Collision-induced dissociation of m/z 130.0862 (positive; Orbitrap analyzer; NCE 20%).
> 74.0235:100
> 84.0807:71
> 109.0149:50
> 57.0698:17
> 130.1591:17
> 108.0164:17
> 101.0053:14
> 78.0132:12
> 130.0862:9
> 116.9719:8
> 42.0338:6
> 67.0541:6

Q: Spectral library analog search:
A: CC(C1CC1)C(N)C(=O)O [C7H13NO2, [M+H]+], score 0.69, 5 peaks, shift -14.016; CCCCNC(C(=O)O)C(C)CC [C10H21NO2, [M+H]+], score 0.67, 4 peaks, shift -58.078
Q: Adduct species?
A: [M+H-H2O]+
Q: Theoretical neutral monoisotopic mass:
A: 147.0895
Q: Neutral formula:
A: C6H13NO3
Q: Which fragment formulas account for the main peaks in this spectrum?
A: 84.0807 C5H10N+; 74.0235 C2H4NO2+; 67.0541 C5H7+; 57.0698 C4H9+; 42.0338 C2H4N+
